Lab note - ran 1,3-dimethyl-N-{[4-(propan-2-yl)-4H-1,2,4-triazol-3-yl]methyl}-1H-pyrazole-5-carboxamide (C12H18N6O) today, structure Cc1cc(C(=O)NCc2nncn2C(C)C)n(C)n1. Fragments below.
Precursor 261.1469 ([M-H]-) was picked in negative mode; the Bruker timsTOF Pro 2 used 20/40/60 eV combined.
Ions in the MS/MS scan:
strong (>30%): 219.100 261.147
medium (5-30%): 83.061 138.067
weak (<5%): 95.036 95.061 98.036 123.031
Ion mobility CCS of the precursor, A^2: 164.9
